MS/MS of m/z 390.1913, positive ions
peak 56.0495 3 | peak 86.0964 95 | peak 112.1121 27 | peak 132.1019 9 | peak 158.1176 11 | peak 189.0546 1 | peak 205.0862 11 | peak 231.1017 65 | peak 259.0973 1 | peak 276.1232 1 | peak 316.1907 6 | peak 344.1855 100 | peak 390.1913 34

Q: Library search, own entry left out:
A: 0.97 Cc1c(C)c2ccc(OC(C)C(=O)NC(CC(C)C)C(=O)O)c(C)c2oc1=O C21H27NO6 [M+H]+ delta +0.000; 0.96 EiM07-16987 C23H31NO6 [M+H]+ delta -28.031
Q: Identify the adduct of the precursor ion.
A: [M+H]+
Q: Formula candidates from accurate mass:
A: C12H29FN5O6P (+0.2 ppm), C21H27NO6 (+0.5 ppm), C14H27N7O4S (-1.3 ppm), C13H31N3O8S (+2.2 ppm), C22H28FNO2S (+4.0 ppm); 38 CHNOPSFCl formulas within 5 ppm
Q: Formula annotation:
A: C21H27NO6
Q: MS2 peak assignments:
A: 344.1855 C20H26NO4+; 231.1017 C14H15O3+; 86.0964 C5H12N+
Q: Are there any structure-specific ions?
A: 86.0964 = leucine/isoleucine immonium
Q: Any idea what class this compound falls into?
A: Organic acids and derivatives / Carboxylic acids and derivatives
Q: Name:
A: (2S)-4-methyl-2-(2-((2-oxo-4-propyl-2H-chromen-7-yl)oxy)propanamido)pentanoic acid
Q: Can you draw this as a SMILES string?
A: CCCc1cc(=O)oc2cc(OC(C)C(=O)NC(CC(C)C)C(=O)O)ccc12
Q: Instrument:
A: Orbitrap ID-X
Q: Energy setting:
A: NCE 20%
